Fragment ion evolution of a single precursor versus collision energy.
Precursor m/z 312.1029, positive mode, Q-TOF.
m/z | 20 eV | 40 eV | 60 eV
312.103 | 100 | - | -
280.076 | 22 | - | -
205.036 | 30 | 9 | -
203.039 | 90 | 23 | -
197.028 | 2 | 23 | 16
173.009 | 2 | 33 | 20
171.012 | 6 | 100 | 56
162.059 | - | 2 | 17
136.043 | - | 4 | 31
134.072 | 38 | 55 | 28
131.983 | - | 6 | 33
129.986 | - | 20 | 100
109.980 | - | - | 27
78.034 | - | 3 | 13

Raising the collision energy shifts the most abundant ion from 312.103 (C13H16ClFN5O+) to 129.986 (C5H2ClFN+).
Which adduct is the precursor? [M+H]+. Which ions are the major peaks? 280.076 C12H12ClFN5+; 203.039 C8H9ClFN2O+; 197.028 C9H7ClFN2+; 171.012 C7H5ClFN2+; 162.059 C9H7FN2+; 136.043 C7H5FN2+; 134.072 C7H8N3+; 129.986 C5H2ClFN+. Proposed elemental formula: C13H15ClFN5O. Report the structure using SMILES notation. Clc1cnc(N2CC(OC)CC2c2nc(C)n[nH]2)c(F)c1. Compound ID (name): 5-chloro-3-fluoro-2-[(2S,4R)-4-methoxy-2-(3-methyl-1H-1,2,4-triazol-5-yl)pyrrolidin-1-yl]pyridine.
